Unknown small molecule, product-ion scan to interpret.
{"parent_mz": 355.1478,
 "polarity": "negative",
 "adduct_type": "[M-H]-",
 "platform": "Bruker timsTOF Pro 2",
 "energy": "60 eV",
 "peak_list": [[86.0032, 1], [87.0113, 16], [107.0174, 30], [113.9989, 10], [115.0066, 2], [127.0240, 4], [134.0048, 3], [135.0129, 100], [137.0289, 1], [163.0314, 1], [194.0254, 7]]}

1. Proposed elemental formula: C17H22F2N2O4
2. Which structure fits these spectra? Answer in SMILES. COC(=O)c1cc(NC(=O)C(C)NC(=O)CC(C)(C)C)c(F)cc1F
3. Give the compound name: methyl 5-[2-(3,3-dimethylbutanamido)propanamido]-2,4-difluorobenzoate
